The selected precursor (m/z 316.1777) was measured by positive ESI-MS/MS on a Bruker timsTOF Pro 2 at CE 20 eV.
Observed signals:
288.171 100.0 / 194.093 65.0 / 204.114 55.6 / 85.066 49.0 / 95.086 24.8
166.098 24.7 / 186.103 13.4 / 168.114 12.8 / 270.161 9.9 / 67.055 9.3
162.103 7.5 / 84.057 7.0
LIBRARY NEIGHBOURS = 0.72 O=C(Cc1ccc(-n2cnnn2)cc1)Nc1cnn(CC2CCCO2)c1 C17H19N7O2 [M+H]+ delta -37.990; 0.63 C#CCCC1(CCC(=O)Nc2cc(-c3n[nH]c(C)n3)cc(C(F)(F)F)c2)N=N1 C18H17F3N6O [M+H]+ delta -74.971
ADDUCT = [M+H]+
FORMULA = C16H21N5O2
FRAGMENTS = 288.171 C16H22N3O2+; 204.114 C11H14N3O+; 194.093 C9H12N3O2+
GROUPS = amide, pyrazole, alkyne
SMILES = C#CCCC1(CCC(=O)Nc2cnn(CC3CCCO3)c2)N=N1
NAME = 3-[3-(but-3-yn-1-yl)-3H-diazirin-3-yl]-N-{1-[(oxolan-2-yl)methyl]-1H-pyrazol-4-yl}propanamide
